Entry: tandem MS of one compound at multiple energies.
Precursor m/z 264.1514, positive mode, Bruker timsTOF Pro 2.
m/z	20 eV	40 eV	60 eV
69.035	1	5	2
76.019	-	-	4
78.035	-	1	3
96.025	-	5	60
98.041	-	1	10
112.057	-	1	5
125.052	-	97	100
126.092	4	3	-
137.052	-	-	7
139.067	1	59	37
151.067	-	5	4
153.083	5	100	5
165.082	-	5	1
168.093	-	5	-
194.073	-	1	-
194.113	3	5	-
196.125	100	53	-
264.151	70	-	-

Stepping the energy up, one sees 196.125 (C10H15FN3+) lose its lead to 125.052 (C6H6FN2+).
1. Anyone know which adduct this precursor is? [M+H]+
2. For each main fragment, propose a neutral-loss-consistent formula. 196.125 C10H15FN3+; 153.083 C8H10FN2+; 139.067 C7H8FN2+; 125.052 C6H6FN2+; 98.041 C5H5FN+; 96.025 C5H3FN+
3. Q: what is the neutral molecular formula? C14H18FN3O
4. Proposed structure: O=C(C1CC1)N1CCCN(c2cccc(F)n2)CC1
